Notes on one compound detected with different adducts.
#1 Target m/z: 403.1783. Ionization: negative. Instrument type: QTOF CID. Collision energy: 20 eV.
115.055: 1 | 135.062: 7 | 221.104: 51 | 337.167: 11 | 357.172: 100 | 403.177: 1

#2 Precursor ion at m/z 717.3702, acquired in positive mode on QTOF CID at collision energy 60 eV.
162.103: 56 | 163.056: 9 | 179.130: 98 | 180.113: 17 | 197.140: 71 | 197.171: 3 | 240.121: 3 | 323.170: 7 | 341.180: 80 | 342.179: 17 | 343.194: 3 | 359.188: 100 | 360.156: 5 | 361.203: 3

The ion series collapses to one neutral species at 358.1801 from 403.1783 as [M+HCOO]-, 358.1815 from 717.3702 as [2M+H]+.
formula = C19H23FN4O2
fragments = from the [2M+H]+ precursor, 359.188 C19H24FN4O2+, 180.113 C9H14N3O+, 163.056 C10H8FO+
smiles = Cn1cnnc1C1CC(O)C(CNC(=O)CC=Cc2ccccc2F)C1
